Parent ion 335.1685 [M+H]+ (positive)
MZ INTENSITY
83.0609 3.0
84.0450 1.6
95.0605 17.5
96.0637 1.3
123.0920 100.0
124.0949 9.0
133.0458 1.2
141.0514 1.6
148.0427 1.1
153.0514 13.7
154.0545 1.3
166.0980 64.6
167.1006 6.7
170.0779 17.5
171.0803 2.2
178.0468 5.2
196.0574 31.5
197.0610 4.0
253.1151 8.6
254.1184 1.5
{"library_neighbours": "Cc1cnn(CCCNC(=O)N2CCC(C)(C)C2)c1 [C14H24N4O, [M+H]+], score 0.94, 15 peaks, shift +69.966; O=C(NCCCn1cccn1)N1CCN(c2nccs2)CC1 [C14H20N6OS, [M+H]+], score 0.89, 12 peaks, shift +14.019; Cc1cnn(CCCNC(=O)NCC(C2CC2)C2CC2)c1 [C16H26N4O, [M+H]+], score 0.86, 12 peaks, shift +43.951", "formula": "C17H20F2N4O", "fragments": "196.0574 C10H8F2NO+, 166.0980 C8H12N3O+, 123.0920 C7H11N2+", "smiles": "Cc1cnn(CCCNC(=O)N2CCc3c(F)cc(F)cc3C2)c1", "name": "5,7-difluoro-N-[3-(4-methyl-1H-pyrazol-1-yl)propyl]-1,2,3,4-tetrahydroisoquinoline-2-carboxamide", "instrument": "Bruker timsTOF Pro 2", "collision_energy": "40 eV", "ccs": "181.8"}
